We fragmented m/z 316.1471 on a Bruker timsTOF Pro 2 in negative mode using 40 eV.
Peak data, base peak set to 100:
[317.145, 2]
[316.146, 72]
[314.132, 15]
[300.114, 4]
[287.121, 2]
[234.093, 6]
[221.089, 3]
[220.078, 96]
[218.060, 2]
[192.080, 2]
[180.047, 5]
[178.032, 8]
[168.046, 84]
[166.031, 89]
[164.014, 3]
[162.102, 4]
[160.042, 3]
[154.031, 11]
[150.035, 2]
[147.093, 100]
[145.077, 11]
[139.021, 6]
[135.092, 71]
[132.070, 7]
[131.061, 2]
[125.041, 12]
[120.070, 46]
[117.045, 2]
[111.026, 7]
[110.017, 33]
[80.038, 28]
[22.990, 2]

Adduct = [M-H]-
Candidate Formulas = C17H20FN3O2 (+1.3 ppm), C15H25FNO3P (-3.9 ppm), C11H22F3N3O4 (-5.9 ppm); 29 CHNOPSFCl formulas within 10 ppm
Formula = C17H20FN3O2
Precursor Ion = C17H19FN3O2-
Smiles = COc1cc(C(=O)N2CCC(Cc3ncc[nH]3)CC2)ccc1F
